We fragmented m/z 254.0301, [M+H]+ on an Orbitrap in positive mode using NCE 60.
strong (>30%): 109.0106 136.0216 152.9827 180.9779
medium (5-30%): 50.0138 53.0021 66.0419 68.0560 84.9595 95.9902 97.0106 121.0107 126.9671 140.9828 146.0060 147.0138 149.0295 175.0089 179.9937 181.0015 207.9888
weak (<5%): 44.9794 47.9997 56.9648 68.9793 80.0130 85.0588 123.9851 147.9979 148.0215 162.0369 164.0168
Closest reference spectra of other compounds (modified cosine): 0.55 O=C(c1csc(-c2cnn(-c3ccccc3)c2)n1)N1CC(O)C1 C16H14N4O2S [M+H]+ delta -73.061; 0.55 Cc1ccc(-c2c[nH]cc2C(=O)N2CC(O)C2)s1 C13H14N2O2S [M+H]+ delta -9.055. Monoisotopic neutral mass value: 253.0231. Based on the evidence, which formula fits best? C11H11NO2S2. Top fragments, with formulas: 180.9779 C8H5OS2+; 179.9937 C8H6NS2+; 109.0106 C6H5S+; 95.9902 C4H2NS+; 53.0021 C3HO+. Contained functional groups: ester, thiophene. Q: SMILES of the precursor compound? CCOC(=O)c1c(-c2cccs2)csc1N.
